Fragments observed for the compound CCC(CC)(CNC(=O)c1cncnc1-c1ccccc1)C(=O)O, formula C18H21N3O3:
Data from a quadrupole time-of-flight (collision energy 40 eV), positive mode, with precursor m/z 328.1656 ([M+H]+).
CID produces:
212.084,25 201.070,8 185.074,26 183.056,100 180.090,10 158.060,6 156.065,12 155.061,16 152.052,8 130.065,6 128.051,15 128.045,10 104.050,6 98.095,7
